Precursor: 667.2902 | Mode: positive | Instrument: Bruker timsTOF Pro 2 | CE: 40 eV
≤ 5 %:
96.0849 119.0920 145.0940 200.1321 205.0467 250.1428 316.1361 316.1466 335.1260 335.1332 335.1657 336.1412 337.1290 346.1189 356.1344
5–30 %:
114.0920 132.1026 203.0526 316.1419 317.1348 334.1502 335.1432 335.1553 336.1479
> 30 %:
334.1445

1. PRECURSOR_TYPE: [2M+H]+
2. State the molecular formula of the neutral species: C18H23NO3S
3. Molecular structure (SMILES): c12ccccc1c(CCCC(=O)N1CCCC(O)(CO)C1)cs2
